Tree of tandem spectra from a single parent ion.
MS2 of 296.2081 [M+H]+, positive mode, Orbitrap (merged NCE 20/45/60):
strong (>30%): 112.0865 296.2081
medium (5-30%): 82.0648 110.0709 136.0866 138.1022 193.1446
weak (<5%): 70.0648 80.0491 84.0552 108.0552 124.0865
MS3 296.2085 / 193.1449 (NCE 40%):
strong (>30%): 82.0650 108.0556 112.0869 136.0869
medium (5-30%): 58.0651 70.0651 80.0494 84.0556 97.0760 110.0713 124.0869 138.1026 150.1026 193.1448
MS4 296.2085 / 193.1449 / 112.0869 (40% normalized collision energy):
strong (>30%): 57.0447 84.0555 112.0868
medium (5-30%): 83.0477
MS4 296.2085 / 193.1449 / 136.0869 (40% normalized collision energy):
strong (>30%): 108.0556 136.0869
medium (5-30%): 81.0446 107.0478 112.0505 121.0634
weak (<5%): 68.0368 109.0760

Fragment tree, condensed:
C14H26N5O2+, minus C4H9NO2 gives C10H17N4+, minus C5H7N gives C5H10N3+
C14H26N5O2+, minus C4H9NO2 gives C10H17N4+, minus C3H7N gives C7H10N3+
Question: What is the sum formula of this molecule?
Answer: C14H25N5O2
Question: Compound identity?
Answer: 2-(4-(1-ethyl-1H-imidazol-2-yl)piperazin-1-yl)-N-(2-methoxyethyl)acetamide
Question: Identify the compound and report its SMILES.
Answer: CCn1ccnc1N1CCN(CC(=O)NCCOC)CC1
